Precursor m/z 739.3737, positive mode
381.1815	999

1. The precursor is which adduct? [2M+Na]+
2. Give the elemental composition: C18H23FN6O
3. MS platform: Bruker timsTOF Pro 2
4. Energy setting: 40 eV
5. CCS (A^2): 270.4
